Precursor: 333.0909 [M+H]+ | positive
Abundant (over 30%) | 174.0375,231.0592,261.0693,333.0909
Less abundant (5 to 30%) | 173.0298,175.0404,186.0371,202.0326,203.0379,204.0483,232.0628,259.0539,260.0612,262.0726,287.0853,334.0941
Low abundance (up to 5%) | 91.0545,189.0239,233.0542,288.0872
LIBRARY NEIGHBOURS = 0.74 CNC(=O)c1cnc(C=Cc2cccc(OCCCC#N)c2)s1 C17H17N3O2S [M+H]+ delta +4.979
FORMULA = C16H16N2O4S
GROUPS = carboxylic acid; amide; benzene ring; thiazole
SMILES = C(=O)(O)C(C)Oc1cccc(C=Cc2ncc(C(=O)NC)s2)c1
INSTRUMENT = Bruker timsTOF Pro 2
COLLISION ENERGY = stepped 20/40/60 eV
CCS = 188.3
